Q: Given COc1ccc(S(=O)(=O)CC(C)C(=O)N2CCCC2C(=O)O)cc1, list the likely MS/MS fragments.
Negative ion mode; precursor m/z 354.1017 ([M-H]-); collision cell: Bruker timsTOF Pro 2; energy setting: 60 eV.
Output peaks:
tall [over 30%]: 171.012 [C7H7O3S-] 108.022 [C6H4O2-] 107.050 [C7H7O-] 92.027 [C6H4O-]
medium [5 to 30%]: 155.988 [C6H4O3S-] 63.962 [O2S-]
short [up to 5%]: 145.028 123.042
